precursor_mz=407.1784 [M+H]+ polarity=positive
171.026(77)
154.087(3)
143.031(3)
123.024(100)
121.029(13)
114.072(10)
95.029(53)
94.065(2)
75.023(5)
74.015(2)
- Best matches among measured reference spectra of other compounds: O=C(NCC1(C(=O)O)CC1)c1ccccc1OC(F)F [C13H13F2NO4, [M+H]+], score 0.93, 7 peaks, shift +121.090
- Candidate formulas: C21H24F2N2O4 (+1.7 ppm), C16H25ClF2N6O2 (+3.9 ppm), C14H32Cl2N4O5 (-9.5 ppm); 141 CHNOPSFCl formulas within 10 ppm
- Give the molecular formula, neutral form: C21H24F2N2O4
- To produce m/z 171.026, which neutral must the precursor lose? C13H20N2O2
- Identified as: 1-[2-(difluoromethoxy)benzoyl]-N-(3,5-dimethoxyphenyl)piperidin-3-amine
- Molecular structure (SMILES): COc1cc(NC2CCCN(C(=O)c3ccccc3OC(F)F)C2)cc(OC)c1
- Instrument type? Bruker timsTOF Pro 2
- Collision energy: 60 eV
- CCS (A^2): 191.1
